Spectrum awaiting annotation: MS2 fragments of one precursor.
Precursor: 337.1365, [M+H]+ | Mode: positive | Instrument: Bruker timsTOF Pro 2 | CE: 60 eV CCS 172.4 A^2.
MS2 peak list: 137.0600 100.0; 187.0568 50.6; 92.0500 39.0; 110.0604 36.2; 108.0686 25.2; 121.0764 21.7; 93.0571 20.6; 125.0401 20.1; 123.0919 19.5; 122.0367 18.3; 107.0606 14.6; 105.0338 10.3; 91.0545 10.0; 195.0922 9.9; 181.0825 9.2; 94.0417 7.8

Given [M+H]+, one obtains M = 337.1365 - 1.0073 = 336.1292 Da.
Searched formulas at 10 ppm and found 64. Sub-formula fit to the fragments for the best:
C10H18F2N8OS 0.0 ppm, 100%
C17H18F2N2O3 +2.0 ppm, 100%
C12H19ClF2N6O +4.6 ppm, 100%
C17H21FN2O2S -4.6 ppm, 100%
C11H19F2N6O2P +5.1 ppm, 100%
Tie-break: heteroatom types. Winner C17H18F2N2O3 (+2.0 ppm, RDBE 9); runner-up C10H18F2N8OS needs more element kinds.
Main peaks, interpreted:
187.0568 C9H9F2O2+, loss of C8H10N2O
137.0600 C8H9O2+, loss of C9H10F2N2O
125.0401 C7H6FO+, loss of C10H13FN2O2
123.0919 C7H11N2+, loss of C10H8F2O3
122.0367 C7H6O2+, loss of C10H13F2N2O
121.0764 C7H9N2+, loss of C10H10F2O3
108.0686 C6H8N2+, loss of C11H11F2O3
93.0571 C6H7N+, loss of C11H12F2NO3
92.0500 C6H6N+, loss of C11H13F2NO3
These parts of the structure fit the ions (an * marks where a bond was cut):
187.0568 *Cc1ccc(OC)c(OC(F)F)c1
137.0600 *Cc1ccc(OC)c(O*)c1
123.0919 *N(C)c1cccnc1C
122.0367 *Oc1cc(*)ccc1OC
Final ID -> COc1ccc(CC(=O)N(C)c2cccnc2C)cc1OC(F)F | C17H18F2N2O3
Isomeric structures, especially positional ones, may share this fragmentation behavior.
